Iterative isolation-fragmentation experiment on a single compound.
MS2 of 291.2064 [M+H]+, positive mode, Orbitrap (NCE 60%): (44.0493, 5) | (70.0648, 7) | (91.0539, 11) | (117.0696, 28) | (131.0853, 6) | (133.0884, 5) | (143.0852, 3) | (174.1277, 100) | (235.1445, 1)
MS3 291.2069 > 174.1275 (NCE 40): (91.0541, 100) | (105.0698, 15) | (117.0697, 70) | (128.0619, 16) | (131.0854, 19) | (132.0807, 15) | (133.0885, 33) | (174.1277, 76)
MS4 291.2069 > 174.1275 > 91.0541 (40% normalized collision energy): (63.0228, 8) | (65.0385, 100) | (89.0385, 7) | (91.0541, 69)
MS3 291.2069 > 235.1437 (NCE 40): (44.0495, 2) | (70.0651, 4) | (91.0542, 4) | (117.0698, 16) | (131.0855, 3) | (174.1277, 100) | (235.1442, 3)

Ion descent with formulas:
C17H27N2O2+ -(C5H11NO2)-> C12H16N+ -(C5H9N)-> C7H7+
C17H27N2O2+ -(C4H8)-> C13H19N2O2+
- Molecular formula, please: C17H26N2O2
- What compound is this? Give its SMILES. C1C(NC(=O)OC(C)(C)C)CC(c2ccccc2)CN1C
